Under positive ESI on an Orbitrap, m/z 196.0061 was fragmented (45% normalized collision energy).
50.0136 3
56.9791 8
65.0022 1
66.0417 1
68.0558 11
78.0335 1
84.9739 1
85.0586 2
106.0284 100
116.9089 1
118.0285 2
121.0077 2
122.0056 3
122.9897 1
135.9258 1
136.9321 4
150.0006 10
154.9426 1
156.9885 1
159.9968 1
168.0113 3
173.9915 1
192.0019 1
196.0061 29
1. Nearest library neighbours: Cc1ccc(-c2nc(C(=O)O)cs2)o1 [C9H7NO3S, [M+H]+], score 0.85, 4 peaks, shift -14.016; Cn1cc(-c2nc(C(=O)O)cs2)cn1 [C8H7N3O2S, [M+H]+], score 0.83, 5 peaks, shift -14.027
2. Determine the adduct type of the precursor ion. [M+H]+
3. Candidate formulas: C6H7F2NS2 (+0.1 ppm), C8H5NO3S (-1.0 ppm), C5H3F2NO5 (+4.6 ppm)
4. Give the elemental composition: C8H5NO3S
5. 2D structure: c1(-c2nc(C(=O)O)cs2)ccco1
